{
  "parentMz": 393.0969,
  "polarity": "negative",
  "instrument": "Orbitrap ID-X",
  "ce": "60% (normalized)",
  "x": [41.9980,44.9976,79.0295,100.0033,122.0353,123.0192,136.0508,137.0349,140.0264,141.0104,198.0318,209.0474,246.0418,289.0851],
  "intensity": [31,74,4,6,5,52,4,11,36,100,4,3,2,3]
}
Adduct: [M+HCOO]-
Formula: C16H17ClN4O3
Smiles: Cc1cc(OCC(=O)NCCNC(=O)c2cnccn2)ccc1Cl
